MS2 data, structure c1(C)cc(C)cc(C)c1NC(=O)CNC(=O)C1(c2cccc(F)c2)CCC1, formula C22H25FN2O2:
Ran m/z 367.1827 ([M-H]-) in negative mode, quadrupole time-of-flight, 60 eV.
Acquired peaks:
{101.0404;56.5|119.0293;2.2 "C8H4F-"|121.0460;100.0 "C8H6F-"|134.0985;52.6|135.0262;9.0 "C8H4FO-"|149.0782;3.5 "C10H10F-"|160.0541;3.0|160.0754;7.9 "C10H10NO-"}
